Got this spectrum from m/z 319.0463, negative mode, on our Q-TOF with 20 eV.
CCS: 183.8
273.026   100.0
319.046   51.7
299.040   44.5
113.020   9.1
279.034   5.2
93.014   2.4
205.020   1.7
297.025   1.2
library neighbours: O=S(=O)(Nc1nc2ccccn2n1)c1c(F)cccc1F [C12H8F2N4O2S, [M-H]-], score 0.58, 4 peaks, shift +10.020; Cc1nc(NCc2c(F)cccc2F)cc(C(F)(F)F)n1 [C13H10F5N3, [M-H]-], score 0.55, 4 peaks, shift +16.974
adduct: [M-H]-
candidate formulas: C10H19Cl2FN2O2S (+2.3 ppm), C14H10F2N4OS (-2.4 ppm), C6H12ClF3N8S (-3.3 ppm), C16H14ClFN2S (-4.5 ppm), C10H13ClF4N2O3 (-4.7 ppm); 88 CHNOPSFCl formulas within 10 ppm
formula: C14H10F2N4OS
fragments: 299.040 C14H8FN4OS-, 279.034 C14H7N4OS-
smiles: Cn1nc(-c2cccs2)nc1NC(=O)c1ccc(F)cc1F
